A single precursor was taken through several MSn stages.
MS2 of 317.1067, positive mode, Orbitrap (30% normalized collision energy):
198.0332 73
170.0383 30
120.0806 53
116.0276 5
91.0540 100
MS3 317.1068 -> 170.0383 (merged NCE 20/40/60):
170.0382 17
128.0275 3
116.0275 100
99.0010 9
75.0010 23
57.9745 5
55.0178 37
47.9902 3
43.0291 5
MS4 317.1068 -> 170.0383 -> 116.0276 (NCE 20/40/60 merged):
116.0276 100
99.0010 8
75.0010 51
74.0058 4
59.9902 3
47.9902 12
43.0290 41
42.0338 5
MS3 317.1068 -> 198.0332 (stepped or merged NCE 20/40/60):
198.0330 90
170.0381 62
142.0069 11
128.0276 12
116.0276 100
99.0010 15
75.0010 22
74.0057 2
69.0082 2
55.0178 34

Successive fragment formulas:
C15H17N4O2S+ -(C9H9NO)-> C6H8N3OS+ -(C3H2O)-> C3H6N3S+
C15H17N4O2S+ -(C8H9N)-> C7H8N3O2S+
Adduct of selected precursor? [M+H]+. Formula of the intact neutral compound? C15H16N4O2S. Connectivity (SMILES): Cc1nnc(NC(=O)C2CC(=O)N(Cc3ccccc3)C2)s1.
